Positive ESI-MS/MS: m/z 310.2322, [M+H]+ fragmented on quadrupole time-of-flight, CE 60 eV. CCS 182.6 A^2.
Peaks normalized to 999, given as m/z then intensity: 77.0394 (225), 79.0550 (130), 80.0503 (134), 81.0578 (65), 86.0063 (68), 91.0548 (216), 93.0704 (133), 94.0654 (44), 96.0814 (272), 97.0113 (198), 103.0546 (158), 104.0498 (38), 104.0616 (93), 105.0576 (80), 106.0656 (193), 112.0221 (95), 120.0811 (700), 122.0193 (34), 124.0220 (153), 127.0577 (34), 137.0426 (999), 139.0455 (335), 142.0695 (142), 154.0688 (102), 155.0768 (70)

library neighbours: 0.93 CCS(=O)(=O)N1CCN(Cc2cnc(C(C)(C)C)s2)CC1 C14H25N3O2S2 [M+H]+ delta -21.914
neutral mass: 309.2239
formula: C17H31N3S
precursor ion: C17H32N3S+
fragments: 142.0695 C7H12NS+; 139.0455 C7H9NS+; 137.0426 C8H9S+; 124.0220 C6H6NS+; 120.0811 C8H10N+; 96.0814 C6H10N+; 93.0704 C7H9+; 80.0503 C5H6N+
rdbe: 4
smiles: CC1(C)CC(NCc2cnc(C(C)(C)C)s2)CC(C)(C)N1
name: N-[(2-tert-butyl-1,3-thiazol-5-yl)methyl]-2,2,6,6-tetramethylpiperidin-4-amine
